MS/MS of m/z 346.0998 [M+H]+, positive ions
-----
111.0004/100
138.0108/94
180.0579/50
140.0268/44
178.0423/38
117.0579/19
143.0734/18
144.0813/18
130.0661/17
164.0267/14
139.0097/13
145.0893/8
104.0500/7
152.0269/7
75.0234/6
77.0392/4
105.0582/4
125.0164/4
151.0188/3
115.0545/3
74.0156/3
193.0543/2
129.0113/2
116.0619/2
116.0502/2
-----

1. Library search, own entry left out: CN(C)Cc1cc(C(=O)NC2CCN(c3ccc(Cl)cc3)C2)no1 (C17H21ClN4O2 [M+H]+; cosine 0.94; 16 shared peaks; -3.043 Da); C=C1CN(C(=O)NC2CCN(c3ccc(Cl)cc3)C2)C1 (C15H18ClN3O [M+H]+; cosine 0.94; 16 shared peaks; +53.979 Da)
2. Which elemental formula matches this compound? C14H20ClN3O3S
3. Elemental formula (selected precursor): C14H21ClN3O3S+
4. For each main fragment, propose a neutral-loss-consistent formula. 180.0579 C10H11ClN+, 178.0423 C10H9ClN+, 140.0268 C7H7ClN+, 138.0108 C7H5ClN+, 111.0004 C6H4Cl+
5. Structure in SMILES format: CCS(=O)(=O)NCC(=O)NC1CCN(c2cccc(Cl)c2)C1
6. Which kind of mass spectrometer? Bruker timsTOF Pro 2
7. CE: 60 eV
8. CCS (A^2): 180.0
